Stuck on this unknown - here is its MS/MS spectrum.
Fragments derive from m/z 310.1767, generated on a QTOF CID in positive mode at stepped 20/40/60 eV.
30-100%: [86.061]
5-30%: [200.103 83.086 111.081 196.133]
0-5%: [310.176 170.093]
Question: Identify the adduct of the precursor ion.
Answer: [M+H]+
Question: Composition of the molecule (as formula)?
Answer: C15H23N3O4
Question: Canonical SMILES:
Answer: COCc1nc(C2COCCN2C(=O)C2CC(C)(C)C2)no1
